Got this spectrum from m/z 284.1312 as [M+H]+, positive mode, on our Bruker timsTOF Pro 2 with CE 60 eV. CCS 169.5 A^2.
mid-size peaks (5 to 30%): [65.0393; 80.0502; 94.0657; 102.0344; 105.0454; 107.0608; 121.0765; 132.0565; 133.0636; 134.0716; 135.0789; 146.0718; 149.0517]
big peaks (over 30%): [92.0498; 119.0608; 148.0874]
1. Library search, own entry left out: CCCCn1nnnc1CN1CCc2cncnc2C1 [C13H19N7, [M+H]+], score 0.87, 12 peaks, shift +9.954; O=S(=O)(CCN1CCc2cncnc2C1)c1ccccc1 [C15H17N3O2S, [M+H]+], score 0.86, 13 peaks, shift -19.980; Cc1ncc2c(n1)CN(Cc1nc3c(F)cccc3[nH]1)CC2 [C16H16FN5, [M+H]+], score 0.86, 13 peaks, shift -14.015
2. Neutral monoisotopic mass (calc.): 283.1233
3. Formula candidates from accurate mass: C9H22ClN5OS (+2.0 ppm), C15H14FN5 (+2.1 ppm), C14H18FNO4 (+6.8 ppm), C10H20F2N3O2P (-7.8 ppm), C10H17N7OS (+8.5 ppm); 22 CHNOPSFCl formulas within 10 ppm
4. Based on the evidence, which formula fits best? C15H14FN5
5. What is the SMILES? Fc1cccc2[nH]c(CN3CCc4cncnc4C3)nc12
